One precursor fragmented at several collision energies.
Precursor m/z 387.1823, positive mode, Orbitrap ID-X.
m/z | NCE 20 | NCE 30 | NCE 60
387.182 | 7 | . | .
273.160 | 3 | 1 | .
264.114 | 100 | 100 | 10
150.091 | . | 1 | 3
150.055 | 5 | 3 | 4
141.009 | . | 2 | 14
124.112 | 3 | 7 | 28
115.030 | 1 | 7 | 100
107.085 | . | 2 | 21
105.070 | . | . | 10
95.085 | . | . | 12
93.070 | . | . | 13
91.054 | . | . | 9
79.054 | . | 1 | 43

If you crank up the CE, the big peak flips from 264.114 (C13H15FN3O2+) to 115.030 (C4H4FN2O+).
- Precursor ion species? [M+H]+
- Chemical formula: C20H23FN4O3
- Suggested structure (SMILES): COc1cccc(NC(=O)N2CC3CCCC3(COc3ncc(F)cn3)C2)c1
